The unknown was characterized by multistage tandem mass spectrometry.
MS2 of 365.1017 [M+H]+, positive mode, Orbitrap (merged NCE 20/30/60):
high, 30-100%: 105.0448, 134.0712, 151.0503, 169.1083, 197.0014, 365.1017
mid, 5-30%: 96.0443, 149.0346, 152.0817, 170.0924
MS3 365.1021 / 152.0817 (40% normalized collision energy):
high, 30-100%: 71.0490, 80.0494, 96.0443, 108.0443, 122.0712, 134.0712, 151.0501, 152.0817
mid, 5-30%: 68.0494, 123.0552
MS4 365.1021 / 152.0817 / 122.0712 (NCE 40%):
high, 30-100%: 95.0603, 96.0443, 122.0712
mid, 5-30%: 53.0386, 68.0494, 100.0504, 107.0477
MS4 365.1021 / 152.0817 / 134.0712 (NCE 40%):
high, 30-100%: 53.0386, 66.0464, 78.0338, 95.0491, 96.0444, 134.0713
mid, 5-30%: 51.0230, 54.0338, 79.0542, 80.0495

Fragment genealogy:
C14H17N6O4S+, minus C7H7N3O3S gives C7H10N3O+, minus CH2O gives C6H8N3+
C14H17N6O4S+, minus C7H7N3O3S gives C7H10N3O+, minus H2O gives C7H8N3+
FORMULA: C14H16N6O4S
SMILES: O=c1[nH]c2ccc(S(=O)(=O)NCc3nc(C4CCCO4)n[nH]3)cc2[nH]1
